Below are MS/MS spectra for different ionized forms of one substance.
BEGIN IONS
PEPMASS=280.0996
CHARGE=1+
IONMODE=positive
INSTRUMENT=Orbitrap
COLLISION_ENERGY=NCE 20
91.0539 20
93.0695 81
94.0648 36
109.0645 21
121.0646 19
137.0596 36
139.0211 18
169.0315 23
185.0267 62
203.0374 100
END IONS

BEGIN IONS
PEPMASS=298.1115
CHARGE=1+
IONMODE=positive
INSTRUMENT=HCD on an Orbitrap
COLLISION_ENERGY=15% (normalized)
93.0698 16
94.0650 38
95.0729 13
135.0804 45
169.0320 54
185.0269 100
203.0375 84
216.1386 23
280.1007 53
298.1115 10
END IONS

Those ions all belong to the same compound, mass 297.1029 from 280.0996 as [M+H-H2O]+, 297.1042 from 298.1115 as [M+H]+.
FORMULA	C14H19NO4S
FRAGMENTS	from the [M+H-H2O]+ precursor, 185.0267 C8H9O3S+, 169.0315 C8H9O2S+, 109.0645 C7H9O+, 94.0648 C6H8N+, 93.0695 C7H9+
SMILES	COc1ccc(C)cc1S(=O)(=O)N1CC(O)(C2CC2)C1
